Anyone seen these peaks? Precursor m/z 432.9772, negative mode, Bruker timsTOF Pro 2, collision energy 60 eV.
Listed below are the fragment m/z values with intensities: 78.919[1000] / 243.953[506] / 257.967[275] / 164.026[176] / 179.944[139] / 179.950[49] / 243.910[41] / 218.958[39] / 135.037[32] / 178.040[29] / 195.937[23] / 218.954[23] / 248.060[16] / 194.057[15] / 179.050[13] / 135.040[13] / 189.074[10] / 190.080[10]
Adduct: [M-H]-
Formula: C17H12BrFN4O2S
Fragments: 179.944 C7H3BrN-, 78.919 Br-
Diagnostic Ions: 78.919 = bromide
Smiles: c1cc(F)ccc1-n1nc(C)cc1NS(=O)(=O)c1cc(Br)cc(C#N)c1
